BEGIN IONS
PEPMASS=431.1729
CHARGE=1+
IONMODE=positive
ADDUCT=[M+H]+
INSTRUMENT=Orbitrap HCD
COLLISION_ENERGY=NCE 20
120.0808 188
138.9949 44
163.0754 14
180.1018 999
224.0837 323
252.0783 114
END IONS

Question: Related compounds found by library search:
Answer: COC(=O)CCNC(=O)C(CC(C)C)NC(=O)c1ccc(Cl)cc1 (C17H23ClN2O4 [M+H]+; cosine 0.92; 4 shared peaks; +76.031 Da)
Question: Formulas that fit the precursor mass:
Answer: C23H27ClN2O4 (-0.7 ppm), C16H29ClF6N2S (+2.8 ppm), C20H28ClFN2O5 (-3.4 ppm); 93 CHNOPSFCl formulas within 5 ppm
Question: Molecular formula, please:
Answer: C23H27ClN2O4
Question: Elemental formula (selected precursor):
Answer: C23H28ClN2O4+
Question: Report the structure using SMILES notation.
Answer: COC(=O)C(Cc1ccccc1)NC(=O)C(CC(C)C)NC(=O)c1ccc(Cl)cc1
